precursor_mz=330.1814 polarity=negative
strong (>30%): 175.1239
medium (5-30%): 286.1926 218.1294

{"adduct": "[M-H]-", "candidate_formulas": "C15H29ClF3NO (-0.9 ppm), C13H25F4N3O2 (+1.2 ppm), C18H25N3O3 (-2.8 ppm), C19H23F2N3 (+8.1 ppm), C17H30ClNO3 (-8.3 ppm); 24 CHNOPSFCl formulas within 10 ppm", "formula": "C18H25N3O3", "smiles": "CC1CCCCN1c1cc(C(=O)N2CCC(C)(C(=O)O)C2)ccn1", "name": "3-methyl-1-[2-(2-methylpiperidin-1-yl)pyridine-4-carbonyl]pyrrolidine-3-carboxylic acid", "instrument": "Bruker timsTOF Pro 2", "collision_energy": "40 eV", "ccs": "204.1"}
